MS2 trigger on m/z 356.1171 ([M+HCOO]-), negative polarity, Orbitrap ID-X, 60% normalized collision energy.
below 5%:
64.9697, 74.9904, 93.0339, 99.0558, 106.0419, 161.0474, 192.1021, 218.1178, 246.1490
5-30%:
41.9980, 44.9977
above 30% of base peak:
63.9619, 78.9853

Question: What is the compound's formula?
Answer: C15H21NO4S
Question: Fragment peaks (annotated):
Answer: 218.1178 C13H16NO2-, 192.1021 C11H14NO2-, 78.9853 CH3O2S-, 63.9619 O2S-, 41.9980 CNO-
Question: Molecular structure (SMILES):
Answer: S1(=O)(=O)CCC(NC(=O)c2ccc(OCCCC)cc2)C1
Question: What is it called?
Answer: 4-butoxy-N-(1,1-dioxidotetrahydrothiophen-3-yl)benzamide
